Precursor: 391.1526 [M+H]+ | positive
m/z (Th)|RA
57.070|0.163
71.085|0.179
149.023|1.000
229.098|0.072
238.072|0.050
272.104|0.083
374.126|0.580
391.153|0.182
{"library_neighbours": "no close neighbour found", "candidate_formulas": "C9H20F6N6O4 (+0.8 ppm), C14H32Cl2N4S2 (+2.0 ppm), C18H15FN10 (-3.1 ppm), C20H18N6O3 (+3.3 ppm), C18H20F2N6S (+3.8 ppm); 69 CHNOPSFCl formulas within 5 ppm", "formula": "C20H18N6O3", "precursor_ion": "C20H19N6O3+", "smiles": "COc1ccc(-c2cc3nccn3c(Nc3ncccc3C(N)=O)n2)cc1OC", "name": "BAY 61-3606", "instrument": "Orbitrap ID-X", "collision_energy": "NCE 30%"}
